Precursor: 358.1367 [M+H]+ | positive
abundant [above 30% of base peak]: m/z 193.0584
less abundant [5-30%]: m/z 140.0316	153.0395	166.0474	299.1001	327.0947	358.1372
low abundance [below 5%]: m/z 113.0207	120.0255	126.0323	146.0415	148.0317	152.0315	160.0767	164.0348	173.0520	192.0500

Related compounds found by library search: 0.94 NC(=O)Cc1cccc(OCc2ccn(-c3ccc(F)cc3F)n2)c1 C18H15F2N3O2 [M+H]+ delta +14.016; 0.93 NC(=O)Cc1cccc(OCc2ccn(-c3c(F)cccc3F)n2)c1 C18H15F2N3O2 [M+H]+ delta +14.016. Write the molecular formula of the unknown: C19H17F2N3O2. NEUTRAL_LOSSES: CH5N (methylamine) to 327.0947. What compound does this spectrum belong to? 2-(3-{[1-(2,4-difluorophenyl)-1H-pyrazol-3-yl]methoxy}phenyl)-N-methylacetamide. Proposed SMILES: CNC(=O)Cc1cccc(OCc2ccn(-c3ccc(F)cc3F)n2)c1. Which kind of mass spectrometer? Bruker timsTOF Pro 2. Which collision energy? 20/40/60 eV combined. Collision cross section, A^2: 171.7.
